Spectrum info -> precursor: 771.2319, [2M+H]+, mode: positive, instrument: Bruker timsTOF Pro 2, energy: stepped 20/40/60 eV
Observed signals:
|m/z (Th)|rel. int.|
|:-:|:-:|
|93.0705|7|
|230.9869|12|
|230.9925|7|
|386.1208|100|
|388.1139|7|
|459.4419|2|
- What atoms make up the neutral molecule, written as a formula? C18H24ClNO4S
- Assign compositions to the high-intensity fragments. 230.9869 C9H8ClO3S+, 93.0705 C7H9+
- Propose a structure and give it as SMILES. CCOC1CC2(CCN(C(=O)c3cc(S(=O)(=O)CC)ccc3Cl)C2)C1
